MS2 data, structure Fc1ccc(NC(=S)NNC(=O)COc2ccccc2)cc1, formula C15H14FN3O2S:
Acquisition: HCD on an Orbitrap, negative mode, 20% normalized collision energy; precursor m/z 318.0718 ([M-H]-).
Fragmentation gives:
M/Z  norm. int. (%)  Annotation
41.998  19  CNO-
93.034  100  C6H5O-
120.045  15  C7H6NO-
135.036  11
153.046  9
165.066  63  C8H9N2O2-
284.083  16
318.071  16  C15H13FN3O2S-
